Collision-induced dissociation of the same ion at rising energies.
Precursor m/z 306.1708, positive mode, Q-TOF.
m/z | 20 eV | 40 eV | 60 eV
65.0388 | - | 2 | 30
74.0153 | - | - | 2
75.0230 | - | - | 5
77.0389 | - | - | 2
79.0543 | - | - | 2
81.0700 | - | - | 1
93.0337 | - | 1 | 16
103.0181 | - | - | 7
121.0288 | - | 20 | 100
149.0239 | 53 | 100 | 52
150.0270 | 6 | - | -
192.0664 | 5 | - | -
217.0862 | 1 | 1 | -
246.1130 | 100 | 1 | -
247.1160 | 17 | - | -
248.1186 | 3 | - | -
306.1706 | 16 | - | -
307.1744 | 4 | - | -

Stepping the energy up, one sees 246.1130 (C14H16NO3+) lose its lead to 121.0288 (C7H5O2+).
{"adduct": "[M+H]+", "fragments": "246.1130 C14H16NO3+, 149.0239 C8H5O3+, 121.0288 C7H5O2+, 93.0337 C6H5O+, 65.0388 C5H5+", "formula": "C17H23NO4", "smiles": "OC(=O)c1cccc(C(=O)N2CCCC(OCCC)CC2)c1"}
